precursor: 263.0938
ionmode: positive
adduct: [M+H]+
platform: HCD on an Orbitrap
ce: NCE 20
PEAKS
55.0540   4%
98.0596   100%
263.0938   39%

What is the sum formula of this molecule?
C12H11FN4O2
Please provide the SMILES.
O=C(c1nnc(-c2ccc(F)cn2)o1)N1CCCC1
